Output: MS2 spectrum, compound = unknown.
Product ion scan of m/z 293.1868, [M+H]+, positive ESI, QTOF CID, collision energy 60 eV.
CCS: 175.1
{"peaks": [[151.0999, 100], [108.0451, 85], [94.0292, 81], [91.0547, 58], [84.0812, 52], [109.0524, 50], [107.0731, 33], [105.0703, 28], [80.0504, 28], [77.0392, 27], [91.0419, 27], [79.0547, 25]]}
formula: C16H24N2O3
smiles: CC(C)Cc1cc(C(=O)N(C)CC2CCCO2)cc(O)n1
name: 2-hydroxy-N-methyl-6-(2-methylpropyl)-N-{[(2S)-oxolan-2-yl]methyl}pyridine-4-carboxamide
